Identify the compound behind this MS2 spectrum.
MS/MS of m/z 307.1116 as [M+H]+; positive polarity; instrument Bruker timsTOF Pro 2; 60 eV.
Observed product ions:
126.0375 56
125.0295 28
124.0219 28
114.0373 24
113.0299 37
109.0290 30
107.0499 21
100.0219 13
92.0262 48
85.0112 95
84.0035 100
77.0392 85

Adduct [M+H]+ -> M = 307.1116 - 1.0073 = 306.1043 Da
For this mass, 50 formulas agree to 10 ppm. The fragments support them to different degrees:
C15H18N2O3S +1.7 ppm, 100%
C12H19FN2O4S -2.1 ppm, 100%
C10H19ClN6OS +4.5 ppm, 100%
C9H19N6O2PS +5.0 ppm, 100%
C8H15FN8O2S +6.7 ppm, 100%
Parsimony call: C15H18N2O3S (+1.7 ppm, RDBE 8) beats C12H19FN2O4S, which covers the fragments equally but needs more heteroatom kinds.
Interpreting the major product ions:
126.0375 C6H8NS+, loss of C9H11NO3
125.0295 C6H7NS+, loss of C9H12NO3
124.0219 C6H6NS+, loss of C9H13NO3
114.0373 C5H8NS+, loss of C10H11NO3
113.0299 C5H7NS+, loss of C10H12NO3
109.0290 C6H5O2+, loss of C9H14N2OS
107.0499 C7H7O+, loss of C8H12N2O2S
92.0262 C6H4O+, loss of C9H15N2O2S
77.0392 C6H5+, loss of C9H14N2O3S; phenyl
Here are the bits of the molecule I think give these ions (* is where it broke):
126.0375 *CCc1csc(C)n1
125.0295 *CCc1csc(C)n1
124.0219 *CCc1csc(C)n1
114.0373 *Cc1csc(C)n1
Output: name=2-(4-methoxyphenoxy)-N-[2-(2-methyl-1,3-thiazol-4-yl)ethyl]acetamide; formula=C15H18N2O3S; smiles=COc1ccc(OCC(=O)NCCc2csc(C)n2)cc1
